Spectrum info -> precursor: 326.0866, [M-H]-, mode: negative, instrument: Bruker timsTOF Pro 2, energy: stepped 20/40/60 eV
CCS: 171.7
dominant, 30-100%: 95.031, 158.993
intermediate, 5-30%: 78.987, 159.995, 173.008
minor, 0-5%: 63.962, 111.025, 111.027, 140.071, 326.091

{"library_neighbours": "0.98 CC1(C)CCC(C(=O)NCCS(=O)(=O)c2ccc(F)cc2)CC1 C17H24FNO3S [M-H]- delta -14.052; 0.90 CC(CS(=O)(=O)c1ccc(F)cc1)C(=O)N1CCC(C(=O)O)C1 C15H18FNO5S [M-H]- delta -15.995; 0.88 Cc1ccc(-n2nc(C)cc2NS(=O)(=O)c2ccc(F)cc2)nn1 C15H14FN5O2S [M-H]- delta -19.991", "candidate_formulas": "C15H18FNO4S (-0.6 ppm), C15H16ClF2N3O (-3.4 ppm), C11H14FN7O2S (+7.7 ppm), C10H16ClF2N5O3 (+8.9 ppm); 60 CHNOPSFCl formulas within 10 ppm", "formula": "C15H18FNO4S", "precursor_ion": "C15H17FNO4S-", "fragments": "173.008 C7H6FO2S-, 158.993 C6H4FO2S-, 95.031 C6H4F-", "rdbe": "7", "smiles": "O=C(NCCS(=O)(=O)c1ccc(F)cc1)C1CC12CCOC2"}
